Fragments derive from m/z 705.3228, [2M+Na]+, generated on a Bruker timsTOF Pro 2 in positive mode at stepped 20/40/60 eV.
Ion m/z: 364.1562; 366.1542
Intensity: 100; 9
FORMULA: C17H27NO4S
FRAGMENTS: 364.1562 C17H27NNaO4S+
